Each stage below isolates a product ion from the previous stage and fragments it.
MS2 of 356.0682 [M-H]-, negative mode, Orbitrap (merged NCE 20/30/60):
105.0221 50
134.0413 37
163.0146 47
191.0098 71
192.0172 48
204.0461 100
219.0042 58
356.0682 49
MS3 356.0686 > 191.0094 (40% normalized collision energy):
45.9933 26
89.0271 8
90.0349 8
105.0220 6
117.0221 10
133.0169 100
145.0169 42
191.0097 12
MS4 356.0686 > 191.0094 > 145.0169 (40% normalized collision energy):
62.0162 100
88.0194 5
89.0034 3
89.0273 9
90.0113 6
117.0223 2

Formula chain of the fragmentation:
C17H11FN3O5- -(C9H8FNO)-> C8H3N2O4- -(NO2)-> C8H3NO2-
1. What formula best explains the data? C17H12FN3O5
2. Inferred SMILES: O=C(Cn1c(=O)oc2cc([N+](=O)[O-])ccc21)N1CCc2ccc(F)cc21
